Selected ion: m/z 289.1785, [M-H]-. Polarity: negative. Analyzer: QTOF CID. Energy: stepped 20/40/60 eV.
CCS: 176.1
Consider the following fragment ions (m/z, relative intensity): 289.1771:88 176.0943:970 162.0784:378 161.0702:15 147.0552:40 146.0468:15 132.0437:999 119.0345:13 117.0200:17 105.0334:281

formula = C14H22N6O
smiles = CN(C)c1ncnc2c1ncn2CC(=O)NCC(C)(C)C
